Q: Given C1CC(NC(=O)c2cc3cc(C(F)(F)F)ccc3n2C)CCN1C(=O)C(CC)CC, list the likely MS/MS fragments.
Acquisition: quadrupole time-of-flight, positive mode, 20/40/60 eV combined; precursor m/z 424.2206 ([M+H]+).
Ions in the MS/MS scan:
mz,intensity
71.0863,24
84.0816,93
99.0811,23
157.0273,100
198.0533,38
226.0485,577
326.1486,999
424.2211,702
Ion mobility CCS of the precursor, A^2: 210.8
